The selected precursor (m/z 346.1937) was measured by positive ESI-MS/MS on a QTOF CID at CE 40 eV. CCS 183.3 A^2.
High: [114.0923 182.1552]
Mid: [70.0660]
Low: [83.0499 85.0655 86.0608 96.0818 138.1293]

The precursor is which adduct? [M+H]+
Exact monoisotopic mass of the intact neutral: 345.1853
Precursor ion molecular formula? C19H25FN3O2+
Main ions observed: 182.1552 C11H20NO+; 114.0923 C6H12NO+; 70.0660 C4H8N+
Suggest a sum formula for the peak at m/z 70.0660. C4H8N+
Which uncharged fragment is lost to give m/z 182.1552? C8H5FN2O
Suggest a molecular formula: C19H24FN3O2
Calc. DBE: 9
What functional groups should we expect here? tertiary amine; benzene ring; aryl fluoride
Any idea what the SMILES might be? Fc1ccccc1-c1noc(CN(CC2CCCO2)C2CCCC2)n1
